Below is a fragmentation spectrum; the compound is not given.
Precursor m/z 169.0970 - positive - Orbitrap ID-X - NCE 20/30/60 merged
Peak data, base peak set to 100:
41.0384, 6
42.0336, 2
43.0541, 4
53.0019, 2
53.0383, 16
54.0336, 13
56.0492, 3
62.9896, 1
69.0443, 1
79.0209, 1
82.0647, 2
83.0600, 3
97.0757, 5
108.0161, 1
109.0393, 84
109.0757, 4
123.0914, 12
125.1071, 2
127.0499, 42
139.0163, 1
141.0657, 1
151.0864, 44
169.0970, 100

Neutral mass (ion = [M+H]+): 169.0970 - 1.0073 = 168.0897 Da.
With 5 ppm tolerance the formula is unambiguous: C8H12N2O2 (-0.9 ppm, RDBE 4).
The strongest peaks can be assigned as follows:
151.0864 C8H11N2O+, loss of water (H2O)
127.0499 C5H7N2O2+, loss of propene (C3H6)
123.0914 C7H11N2+, loss of formic acid (or H2O + CO) (CH2O2)
109.0393 C5H5N2O+, loss of C3H8O
97.0757 C5H9N2+, loss of C3H4O2
43.0541 C3H7+, loss of C5H6N2O2
41.0384 C3H5+, loss of C5H8N2O2
The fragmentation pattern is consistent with Cc1cc(C(=O)O)nn1C(C)C, formula C8H12N2O2.
